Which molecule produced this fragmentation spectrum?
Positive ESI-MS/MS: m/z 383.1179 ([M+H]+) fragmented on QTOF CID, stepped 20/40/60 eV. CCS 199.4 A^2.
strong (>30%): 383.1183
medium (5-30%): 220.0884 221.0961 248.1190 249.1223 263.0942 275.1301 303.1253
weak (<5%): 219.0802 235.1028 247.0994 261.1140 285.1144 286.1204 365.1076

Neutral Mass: 382.1100
Fragments: 303.1253 C18H15N4O+; 275.1301 C17H15N4+; 263.0942 C15H11N4O+; 220.0884 C14H10N3+
Formula: C19H18N4O3S
Groups: lactam, aniline nitrogen, benzene ring, pyrimidine
Smiles: CS(=O)(=O)c1ccc2ncnc(Nc3cccc(N4CCCC4=O)c3)c2c1
